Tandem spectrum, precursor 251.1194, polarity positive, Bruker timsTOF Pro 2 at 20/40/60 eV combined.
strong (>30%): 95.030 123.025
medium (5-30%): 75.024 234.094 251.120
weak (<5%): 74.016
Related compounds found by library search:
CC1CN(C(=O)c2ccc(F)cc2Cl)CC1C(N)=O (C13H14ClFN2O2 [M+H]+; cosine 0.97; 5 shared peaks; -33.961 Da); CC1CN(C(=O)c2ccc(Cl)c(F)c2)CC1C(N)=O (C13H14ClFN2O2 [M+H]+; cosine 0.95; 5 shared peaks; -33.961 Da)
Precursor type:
[M+H]+
Molecule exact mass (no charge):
250.1118
Candidate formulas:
C13H15FN2O2 (+1.5 ppm), C16H14N2O (+6.0 ppm), C8H18N4O3S (+8.6 ppm); 13 CHNOPSFCl formulas within 10 ppm
Molecular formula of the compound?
C13H15FN2O2
Inferred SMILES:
CC1CN(C(=O)c2ccc(F)cc2)CC1C(N)=O
